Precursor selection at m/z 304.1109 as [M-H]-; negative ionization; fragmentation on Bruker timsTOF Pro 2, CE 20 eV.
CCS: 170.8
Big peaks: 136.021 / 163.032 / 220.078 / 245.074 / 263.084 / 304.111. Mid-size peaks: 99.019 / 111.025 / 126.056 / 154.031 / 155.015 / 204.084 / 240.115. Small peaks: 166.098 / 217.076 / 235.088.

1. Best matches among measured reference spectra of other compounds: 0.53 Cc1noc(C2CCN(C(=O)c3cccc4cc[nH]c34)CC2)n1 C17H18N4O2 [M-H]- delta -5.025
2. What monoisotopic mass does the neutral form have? 305.1176
3. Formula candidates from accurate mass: C9H22Cl2FN5O (-1.2 ppm), C15H16FN3O3 (+2.0 ppm), C10H17ClFN7O (+4.8 ppm), C13H13F2N7 (-6.1 ppm), C8H21F2N5OS2 (+8.6 ppm); 41 CHNOPSFCl formulas within 10 ppm
4. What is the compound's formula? C15H16FN3O3
5. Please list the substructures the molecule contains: amide; phenol; benzene ring; piperidine; aryl fluoride
6. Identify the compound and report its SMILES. o1nc(C)nc1C1CCCCN1C(=O)c1cc(F)ccc1O
7. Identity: 4-fluoro-2-[2-(3-methyl-1,2,4-oxadiazol-5-yl)piperidine-1-carbonyl]phenol
